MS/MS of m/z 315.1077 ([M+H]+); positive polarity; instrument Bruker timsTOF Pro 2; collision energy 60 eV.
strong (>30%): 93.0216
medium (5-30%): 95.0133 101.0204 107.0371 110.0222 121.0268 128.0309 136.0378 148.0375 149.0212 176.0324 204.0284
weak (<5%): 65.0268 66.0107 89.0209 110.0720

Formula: C13H13F3N4O2
Smiles: CN(C(=O)c1ccc(OCC(F)(F)F)nc1)c1cnn(C)c1
